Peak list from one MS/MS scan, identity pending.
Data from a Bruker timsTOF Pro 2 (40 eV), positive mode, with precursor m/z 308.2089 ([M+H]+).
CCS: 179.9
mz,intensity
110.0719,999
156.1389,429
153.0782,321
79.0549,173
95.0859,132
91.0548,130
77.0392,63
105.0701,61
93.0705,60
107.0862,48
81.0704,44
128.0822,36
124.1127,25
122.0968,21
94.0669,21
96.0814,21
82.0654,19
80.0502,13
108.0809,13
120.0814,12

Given [M+H]+, one obtains M = 308.2089 - 1.0073 = 307.2016 Da.
10 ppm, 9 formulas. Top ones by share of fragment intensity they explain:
C15H25N5O2 +2.6 ppm, 100%
C13H30N3O3P -2.8 ppm, 39%
C10H26ClN9 +5.4 ppm, 39%
C10H23F2N9 -9.2 ppm, 78%
Assigning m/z 153.0782 as C6H9N4O+ works for C15H25N5O2; the same peak has no subformula in C10H23F2N9.
Fragment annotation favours C15H25N5O2, with a +2.6 ppm error and RDBE of 6.
MS2 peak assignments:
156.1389 C9H18NO+, loss of C6H8N4O
153.0782 C6H9N4O+, loss of C9H17NO
110.0719 C5H8N3+, loss of C10H18N2O2
95.0859 C7H11+, loss of C8H15N5O2
79.0549 C6H7+, loss of C9H19N5O2
Everything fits 3-cyclobutyl-N-[(5-ethyl-1H-1,2,4-triazol-3-yl)methyl]-3-(methoxymethyl)azetidine-1-carboxamide, C15H25N5O2, SMILES CCc1nc(CNC(=O)N2CC(COC)(C3CCC3)C2)n[nH]1.
